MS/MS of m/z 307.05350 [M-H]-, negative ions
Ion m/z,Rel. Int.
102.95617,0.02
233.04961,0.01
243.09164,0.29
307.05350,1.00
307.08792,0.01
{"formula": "C17H12N2O2S", "smiles": "c1cc(S(=O)(=O)Nc2cccc3ccccc23)ccc1C#N", "instrument": "Orbitrap ID-X", "collision_energy": "20% (normalized)"}
